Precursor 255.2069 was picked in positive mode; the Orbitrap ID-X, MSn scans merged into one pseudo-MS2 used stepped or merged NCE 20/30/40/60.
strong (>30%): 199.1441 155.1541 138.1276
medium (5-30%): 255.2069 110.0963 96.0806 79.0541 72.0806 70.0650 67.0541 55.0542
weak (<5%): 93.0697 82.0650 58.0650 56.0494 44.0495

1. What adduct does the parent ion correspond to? [M+H]+
2. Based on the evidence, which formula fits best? C14H26N2O2
3. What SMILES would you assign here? CC(C)(C)OC(=O)N1CCCCC12CCCNC2
